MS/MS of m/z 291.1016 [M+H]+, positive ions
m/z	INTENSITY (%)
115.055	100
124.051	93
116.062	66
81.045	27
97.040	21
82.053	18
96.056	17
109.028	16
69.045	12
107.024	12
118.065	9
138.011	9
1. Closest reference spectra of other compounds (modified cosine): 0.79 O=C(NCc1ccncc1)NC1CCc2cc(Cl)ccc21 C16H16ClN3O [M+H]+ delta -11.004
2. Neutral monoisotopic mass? 290.0934
3. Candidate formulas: C11H18N2O5S (+2.3 ppm), C14H15ClN4O (+3.0 ppm), C10H21Cl2FN2O2 (-7.2 ppm), C9H15ClF4N4 (+7.5 ppm); 46 CHNOPSFCl formulas within 10 ppm
4. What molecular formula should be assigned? C14H15ClN4O
5. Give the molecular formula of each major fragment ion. 124.051 C5H6N3O+; 116.062 C9H8+; 115.055 C9H7+
6. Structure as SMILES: C(=O)(Nc1cnn(C)c1)NC1(c2cccc(Cl)c2)CC1
7. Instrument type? Bruker timsTOF Pro 2
8. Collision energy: 60 eV
9. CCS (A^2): 173.2
